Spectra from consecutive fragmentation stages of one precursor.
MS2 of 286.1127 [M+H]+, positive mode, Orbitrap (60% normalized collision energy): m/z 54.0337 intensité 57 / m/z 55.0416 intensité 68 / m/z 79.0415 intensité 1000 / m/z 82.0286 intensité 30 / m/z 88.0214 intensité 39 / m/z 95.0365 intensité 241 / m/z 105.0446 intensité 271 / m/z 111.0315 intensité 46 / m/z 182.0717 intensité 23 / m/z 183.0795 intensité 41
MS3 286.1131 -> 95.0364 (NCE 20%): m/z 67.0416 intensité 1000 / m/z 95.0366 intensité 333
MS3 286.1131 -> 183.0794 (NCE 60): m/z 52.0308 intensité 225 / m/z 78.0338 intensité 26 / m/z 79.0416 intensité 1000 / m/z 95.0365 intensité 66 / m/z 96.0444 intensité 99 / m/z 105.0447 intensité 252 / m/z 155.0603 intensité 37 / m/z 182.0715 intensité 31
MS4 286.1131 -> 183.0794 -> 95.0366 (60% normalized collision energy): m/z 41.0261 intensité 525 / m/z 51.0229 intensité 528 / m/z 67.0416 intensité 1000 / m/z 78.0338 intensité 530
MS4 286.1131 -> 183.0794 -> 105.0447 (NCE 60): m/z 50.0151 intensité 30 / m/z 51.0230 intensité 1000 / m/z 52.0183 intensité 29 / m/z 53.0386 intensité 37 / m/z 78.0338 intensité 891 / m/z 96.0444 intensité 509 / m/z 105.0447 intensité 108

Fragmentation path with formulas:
C14H16N5S+ -(C3H7N2S)-> C11H9N3+ -(C5H4N)-> C6H5N2+
Proposed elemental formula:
C14H15N5S
Class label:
Pyridines and derivatives
Deduced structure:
CN(C)C(=S)NN=C(c1ccccn1)c1ccccn1
What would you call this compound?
Dp44mT
